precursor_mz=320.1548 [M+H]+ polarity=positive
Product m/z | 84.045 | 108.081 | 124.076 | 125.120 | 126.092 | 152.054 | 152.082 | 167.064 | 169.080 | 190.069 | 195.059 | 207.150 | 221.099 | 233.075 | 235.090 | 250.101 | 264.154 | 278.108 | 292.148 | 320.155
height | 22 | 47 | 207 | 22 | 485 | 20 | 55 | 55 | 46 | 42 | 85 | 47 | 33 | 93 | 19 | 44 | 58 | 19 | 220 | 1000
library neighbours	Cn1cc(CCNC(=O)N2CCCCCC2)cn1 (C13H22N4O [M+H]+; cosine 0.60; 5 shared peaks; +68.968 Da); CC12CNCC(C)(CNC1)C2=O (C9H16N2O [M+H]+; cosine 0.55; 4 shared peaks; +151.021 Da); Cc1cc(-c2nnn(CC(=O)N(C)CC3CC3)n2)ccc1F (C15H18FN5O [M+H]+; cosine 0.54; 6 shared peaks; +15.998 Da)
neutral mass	319.1467
candidate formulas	C15H21N5OS (+2.6 ppm), C17H22ClN3O (+7.5 ppm), C12H17N9O2 (-9.4 ppm); 31 CHNOPSFCl formulas within 10 ppm
formula	C15H21N5OS
groups	amide; piperidine; thiazole
smiles	CC(C)n1nnc(C(=O)N2CCC(c3nccs3)CC2)c1C
instrument	Bruker timsTOF Pro 2
collision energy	20 eV
ccs	174.6
